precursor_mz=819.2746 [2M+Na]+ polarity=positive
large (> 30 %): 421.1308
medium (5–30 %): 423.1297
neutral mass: 398.1413
formula: C20H22N4O3S
fragments: 421.1308 C20H22N4NaO3S+
rdbe: 12
instrument: Bruker timsTOF Pro 2
collision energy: 40 eV
ccs: 269.4
